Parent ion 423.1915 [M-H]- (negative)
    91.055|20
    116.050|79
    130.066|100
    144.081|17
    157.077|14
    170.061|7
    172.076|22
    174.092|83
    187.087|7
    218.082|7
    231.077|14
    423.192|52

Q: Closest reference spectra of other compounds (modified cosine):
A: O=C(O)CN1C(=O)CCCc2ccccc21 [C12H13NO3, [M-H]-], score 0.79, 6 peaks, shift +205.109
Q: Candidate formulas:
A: C12H28F4N8O2S (-1.0 ppm), C24H31ClF2O2 (+1.7 ppm), C24H28N2O5 (-2.5 ppm); 67 CHNOPSFCl formulas within 5 ppm
Q: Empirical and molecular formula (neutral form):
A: C24H28N2O5
Q: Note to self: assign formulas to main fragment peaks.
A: 231.077 C12H11N2O3-; 174.092 C11H12NO-; 172.076 C11H10NO-; 157.077 C10H9N2-; 144.081 C10H10N-; 130.066 C9H8N-; 116.050 C8H6N-; 91.055 C7H7-
Q: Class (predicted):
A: Amino acids, peptides, and analogues
Q: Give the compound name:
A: benazepril
Q: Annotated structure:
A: CCOC(=O)C(CCc1ccccc1)NC1CCc2ccccc2N(CC(=O)O)C1=O
Q: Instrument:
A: Orbitrap ID-X, MSn scans merged into one pseudo-MS2
Q: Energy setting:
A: merged NCE 20/30/40/60
